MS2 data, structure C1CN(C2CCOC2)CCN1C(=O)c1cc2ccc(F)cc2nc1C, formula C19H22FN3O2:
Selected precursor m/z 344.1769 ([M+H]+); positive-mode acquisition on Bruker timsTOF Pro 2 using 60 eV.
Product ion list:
mz            norm. int.    ion
=========================================
83.0610       4             C4H7N2+
115.0547      10
133.0452      91
135.0609      4
140.0502      5
142.0651      4             C10H8N+
146.0405      22            C9H5FN+
159.0478      5             C10H6FN+
160.0564      100           C10H7FN+
162.0719      51            C10H9FN+
188.0512      11            C11H7FNO+
190.0672      45            C11H9FNO+
CCS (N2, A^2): 186.8
